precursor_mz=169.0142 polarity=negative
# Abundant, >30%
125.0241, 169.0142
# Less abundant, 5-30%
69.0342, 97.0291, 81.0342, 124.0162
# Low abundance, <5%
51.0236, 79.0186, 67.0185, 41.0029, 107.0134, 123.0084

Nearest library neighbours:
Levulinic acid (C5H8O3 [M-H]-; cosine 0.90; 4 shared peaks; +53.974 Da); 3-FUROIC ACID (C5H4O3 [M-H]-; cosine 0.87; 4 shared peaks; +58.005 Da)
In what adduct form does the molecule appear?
[M-H]-
Based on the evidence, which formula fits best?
C7H6O5
Class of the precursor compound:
Benzenoids > Benzene and substituted derivatives > Benzoic acids and derivatives
Known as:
Gallic acid
Best-matching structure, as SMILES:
O=C(O)c1cc(O)c(O)c(O)c1
Instrument:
Orbitrap ID-X
CE:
NCE 20/30/60 merged
